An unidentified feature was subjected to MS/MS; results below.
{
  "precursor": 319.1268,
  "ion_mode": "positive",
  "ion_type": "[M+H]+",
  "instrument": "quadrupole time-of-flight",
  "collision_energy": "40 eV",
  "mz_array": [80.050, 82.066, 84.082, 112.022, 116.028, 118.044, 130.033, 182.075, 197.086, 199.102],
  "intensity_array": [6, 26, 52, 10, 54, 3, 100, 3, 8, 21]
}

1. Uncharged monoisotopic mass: 318.1184
2. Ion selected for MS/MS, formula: C12H23N4O2S2+
3. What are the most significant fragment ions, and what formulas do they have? 199.102 C8H15N4S+; 197.086 C8H13N4S+; 130.033 C5H8NOS+; 116.028 C3H6N3S+; 112.022 C5H6NS+; 84.082 C5H10N+; 82.066 C5H8N+; 80.050 C5H6N+
4. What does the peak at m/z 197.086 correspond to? C8H13N4S+
5. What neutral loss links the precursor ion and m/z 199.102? C4H8O2S
6. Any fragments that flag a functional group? 84.082 = tetrahydropyridinium (piperidine type)
7. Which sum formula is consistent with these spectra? C12H22N4O2S2
8. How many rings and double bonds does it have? 4
9. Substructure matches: aniline nitrogen, sulfonamide, piperidine
10. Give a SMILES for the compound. Cc1nsc(NC2CCN(S(=O)(=O)C(C)(C)C)CC2)n1
